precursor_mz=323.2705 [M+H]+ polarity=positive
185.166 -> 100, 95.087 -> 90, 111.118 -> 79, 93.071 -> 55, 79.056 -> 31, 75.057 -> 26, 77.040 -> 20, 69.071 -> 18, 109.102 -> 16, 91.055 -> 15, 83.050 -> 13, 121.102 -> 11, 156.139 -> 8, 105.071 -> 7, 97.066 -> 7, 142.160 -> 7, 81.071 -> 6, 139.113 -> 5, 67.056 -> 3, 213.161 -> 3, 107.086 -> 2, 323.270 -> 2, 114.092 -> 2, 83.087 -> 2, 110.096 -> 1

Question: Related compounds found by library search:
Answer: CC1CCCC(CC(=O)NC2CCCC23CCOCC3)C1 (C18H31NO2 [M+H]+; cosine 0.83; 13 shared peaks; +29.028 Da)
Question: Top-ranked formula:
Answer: C19H34N2O2
Question: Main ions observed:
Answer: 185.166 C10H21N2O+; 111.118 C8H15+; 95.087 C7H11+
Question: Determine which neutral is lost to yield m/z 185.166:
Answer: C9H14O
Question: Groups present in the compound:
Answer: urea
Question: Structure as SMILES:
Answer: C1CC(N(C)C(=O)NC(C2CCOCC2)C2CC2)CCC1CC
Question: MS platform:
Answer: Bruker timsTOF Pro 2
Question: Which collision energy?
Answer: 40 eV
